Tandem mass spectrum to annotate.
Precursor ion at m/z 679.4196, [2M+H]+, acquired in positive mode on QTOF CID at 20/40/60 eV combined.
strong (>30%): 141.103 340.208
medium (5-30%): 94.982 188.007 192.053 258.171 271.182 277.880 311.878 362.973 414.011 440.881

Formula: C19H25N5O
Groups: urea, benzene ring
Smiles: CC(Cn1cncn1)NC(=O)N(C1CC1)C1CCCc2ccccc21
